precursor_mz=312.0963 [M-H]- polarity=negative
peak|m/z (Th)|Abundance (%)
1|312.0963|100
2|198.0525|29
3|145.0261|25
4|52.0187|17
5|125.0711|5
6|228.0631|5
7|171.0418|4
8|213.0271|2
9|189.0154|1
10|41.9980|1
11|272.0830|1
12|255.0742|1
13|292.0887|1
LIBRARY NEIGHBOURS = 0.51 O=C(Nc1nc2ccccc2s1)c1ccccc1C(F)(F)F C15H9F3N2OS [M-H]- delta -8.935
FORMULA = C14H14F3N3O2
GROUPS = benzene ring, pyrimidine, trifluoromethyl
SMILES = Cn1c(NCc2cccc(C(F)(F)F)c2)cc(=O)n(C)c1=O
INSTRUMENT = Orbitrap ID-X
COLLISION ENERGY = stepped or merged NCE 20/45/60
